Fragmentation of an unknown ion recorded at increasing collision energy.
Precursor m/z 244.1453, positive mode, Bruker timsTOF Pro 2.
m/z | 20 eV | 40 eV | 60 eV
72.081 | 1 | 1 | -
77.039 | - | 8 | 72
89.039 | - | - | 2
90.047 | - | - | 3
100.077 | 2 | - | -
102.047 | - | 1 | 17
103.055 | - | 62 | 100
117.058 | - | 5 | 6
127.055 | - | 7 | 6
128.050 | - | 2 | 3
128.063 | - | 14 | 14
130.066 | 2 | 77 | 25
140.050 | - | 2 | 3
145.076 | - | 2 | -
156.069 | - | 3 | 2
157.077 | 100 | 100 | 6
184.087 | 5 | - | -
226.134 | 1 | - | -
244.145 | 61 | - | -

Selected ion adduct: [M+H]+. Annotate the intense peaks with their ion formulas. 157.077 C10H9N2+, 77.039 C6H5+. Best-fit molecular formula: C14H17N3O. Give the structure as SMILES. CCCNC(=O)Cn1cc(-c2ccccc2)cn1.
